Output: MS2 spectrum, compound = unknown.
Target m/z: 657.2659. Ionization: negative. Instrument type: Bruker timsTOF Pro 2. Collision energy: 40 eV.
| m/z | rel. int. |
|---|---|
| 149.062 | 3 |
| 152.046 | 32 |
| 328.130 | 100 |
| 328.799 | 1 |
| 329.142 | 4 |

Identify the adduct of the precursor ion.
[2M-H]-
Molecular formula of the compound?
C17H19N3O4
Candidate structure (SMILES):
CC(NC(=O)c1ccc(=O)n(C)n1)C(Cc1ccccc1)C(=O)O
